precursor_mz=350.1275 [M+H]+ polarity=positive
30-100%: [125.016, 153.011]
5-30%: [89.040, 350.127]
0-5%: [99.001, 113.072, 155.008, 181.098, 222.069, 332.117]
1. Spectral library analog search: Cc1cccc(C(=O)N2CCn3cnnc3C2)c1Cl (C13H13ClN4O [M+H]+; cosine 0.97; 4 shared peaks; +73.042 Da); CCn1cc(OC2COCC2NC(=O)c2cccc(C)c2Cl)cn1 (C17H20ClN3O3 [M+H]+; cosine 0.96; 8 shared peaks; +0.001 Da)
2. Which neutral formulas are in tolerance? C10H26Cl2N5O2P (+0.3 ppm), C17H20ClN3O3 (+2.6 ppm), C15H19ClF3N3O (+9.6 ppm); 81 CHNOPSFCl formulas within 10 ppm
3. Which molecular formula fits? C17H20ClN3O3
4. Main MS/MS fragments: 153.011 C8H6ClO+, 125.016 C7H6Cl+, 89.040 C7H5+
5. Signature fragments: 125.016 = chlorobenzyl
6. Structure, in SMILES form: CCn1cc(OC2COCC2NC(=O)c2cccc(Cl)c2C)cn1
7. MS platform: Bruker timsTOF Pro 2
8. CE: stepped 20/40/60 eV
9. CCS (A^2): 183.9
